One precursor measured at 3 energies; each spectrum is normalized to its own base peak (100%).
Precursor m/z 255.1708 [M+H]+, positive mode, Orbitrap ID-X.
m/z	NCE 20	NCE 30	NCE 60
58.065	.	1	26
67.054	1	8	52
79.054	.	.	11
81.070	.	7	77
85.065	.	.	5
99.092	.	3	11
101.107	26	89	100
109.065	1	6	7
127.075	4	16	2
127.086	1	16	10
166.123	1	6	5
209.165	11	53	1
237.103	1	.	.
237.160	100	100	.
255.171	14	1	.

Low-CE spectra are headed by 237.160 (C13H21N2O2+); high-CE spectra are headed by 101.107 (C5H13N2+).
Q: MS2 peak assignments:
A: 237.160 C13H21N2O2+, 209.165 C12H21N2O+, 127.086 C6H11N2O+, 127.075 C7H11O2+, 101.107 C5H13N2+, 99.092 C5H11N2+, 81.070 C6H9+, 79.054 C6H7+
Q: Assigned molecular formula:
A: C13H22N2O3
Q: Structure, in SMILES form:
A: CN1CCN(C(=O)CC2(C(=O)O)CCCC2)CC1
